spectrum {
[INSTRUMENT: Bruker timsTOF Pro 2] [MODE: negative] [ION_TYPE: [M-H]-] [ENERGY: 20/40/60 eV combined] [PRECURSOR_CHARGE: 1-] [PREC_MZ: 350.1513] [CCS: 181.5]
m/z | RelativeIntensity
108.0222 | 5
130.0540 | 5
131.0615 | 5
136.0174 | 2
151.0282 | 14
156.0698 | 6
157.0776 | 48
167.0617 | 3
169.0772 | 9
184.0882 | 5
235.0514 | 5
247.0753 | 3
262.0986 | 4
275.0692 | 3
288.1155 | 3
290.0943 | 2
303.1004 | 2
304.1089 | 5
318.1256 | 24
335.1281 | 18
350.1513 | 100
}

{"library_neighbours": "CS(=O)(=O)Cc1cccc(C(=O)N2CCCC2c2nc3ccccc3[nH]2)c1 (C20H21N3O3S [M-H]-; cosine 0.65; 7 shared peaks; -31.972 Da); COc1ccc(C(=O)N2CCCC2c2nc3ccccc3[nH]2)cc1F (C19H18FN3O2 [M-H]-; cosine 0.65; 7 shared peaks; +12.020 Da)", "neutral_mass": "351.1583", "formula": "C20H21N3O3", "groups": "amide; methoxy; benzene ring; pyrrolidine; imidazole", "name": "2-[1-(2,5-dimethoxybenzoyl)pyrrolidin-2-yl]-1H-1,3-benzodiazole", "smiles": "COc1ccc(OC)c(C(=O)N2CCCC2c2nc3ccccc3[nH]2)c1"}
